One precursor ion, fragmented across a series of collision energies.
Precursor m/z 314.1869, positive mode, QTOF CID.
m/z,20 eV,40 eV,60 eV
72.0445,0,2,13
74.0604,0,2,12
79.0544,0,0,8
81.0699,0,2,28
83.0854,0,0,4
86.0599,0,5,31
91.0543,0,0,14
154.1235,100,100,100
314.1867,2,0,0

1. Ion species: [M+H]+
2. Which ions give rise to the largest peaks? 154.1235 C9H16NO+, 91.0543 C7H7+, 86.0599 C4H8NO+, 81.0699 C6H9+, 74.0604 C3H8NO+, 72.0445 C3H6NO+
3. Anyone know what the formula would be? C18H23N3O2
4. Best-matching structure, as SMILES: c1ccc(Cc2noc(CN3CCOC4CCCCC43)n2)cc1
